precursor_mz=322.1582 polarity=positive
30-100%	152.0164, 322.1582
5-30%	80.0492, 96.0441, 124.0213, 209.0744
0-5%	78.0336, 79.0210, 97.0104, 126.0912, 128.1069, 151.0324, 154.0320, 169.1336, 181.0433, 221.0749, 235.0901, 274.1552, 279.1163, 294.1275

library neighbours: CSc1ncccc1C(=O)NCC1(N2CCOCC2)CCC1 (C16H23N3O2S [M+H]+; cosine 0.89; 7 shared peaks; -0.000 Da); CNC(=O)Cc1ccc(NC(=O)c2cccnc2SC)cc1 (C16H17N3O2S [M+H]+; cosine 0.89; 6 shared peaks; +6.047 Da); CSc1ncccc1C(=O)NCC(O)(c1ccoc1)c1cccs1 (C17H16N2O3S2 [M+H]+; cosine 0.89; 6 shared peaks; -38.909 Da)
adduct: [M+H]+
neutral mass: 321.1511
formula: C16H23N3O2S
rdbe: 7
smiles: CSc1ncccc1C(=O)N1CCCN(C2CCOC2)CC1
instrument: Orbitrap ID-X
collision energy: stepped or merged NCE 20/45/60
